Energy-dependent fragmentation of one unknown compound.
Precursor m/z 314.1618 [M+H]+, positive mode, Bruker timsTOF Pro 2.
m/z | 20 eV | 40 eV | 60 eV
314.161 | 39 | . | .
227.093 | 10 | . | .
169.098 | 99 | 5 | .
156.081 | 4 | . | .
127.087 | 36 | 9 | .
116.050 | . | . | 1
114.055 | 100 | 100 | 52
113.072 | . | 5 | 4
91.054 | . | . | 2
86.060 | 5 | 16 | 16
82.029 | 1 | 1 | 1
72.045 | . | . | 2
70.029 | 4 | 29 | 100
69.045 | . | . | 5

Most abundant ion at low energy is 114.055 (C5H8NO2+); at high energy it is 70.029 (C3H4NO+).
FORMULA	C16H19N5O2
SMILES	O=C(N1CCOCC1)N1CC(n2cc(-c3ccccc3)nn2)C1
NAME	4-[3-(4-phenyl-1H-1,2,3-triazol-1-yl)azetidine-1-carbonyl]morpholine
